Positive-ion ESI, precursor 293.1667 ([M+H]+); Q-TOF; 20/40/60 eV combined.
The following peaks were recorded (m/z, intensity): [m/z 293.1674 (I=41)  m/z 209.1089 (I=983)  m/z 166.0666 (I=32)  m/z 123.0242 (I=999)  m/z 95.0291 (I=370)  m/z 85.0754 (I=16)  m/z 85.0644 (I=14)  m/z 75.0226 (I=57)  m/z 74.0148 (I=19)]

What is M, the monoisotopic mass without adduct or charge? 292.1587. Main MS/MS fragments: 209.1089 C11H14FN2O+; 166.0666 C9H9FNO+; 123.0242 C7H4FO+; 95.0291 C6H4F+; 75.0226 C6H3+. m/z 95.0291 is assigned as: C6H4F+. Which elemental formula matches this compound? C16H21FN2O2. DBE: 7. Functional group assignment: amide, benzene ring, piperazine, aryl fluoride. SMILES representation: CCC(C)C(=O)N1CCN(C(=O)c2ccc(F)cc2)CC1.
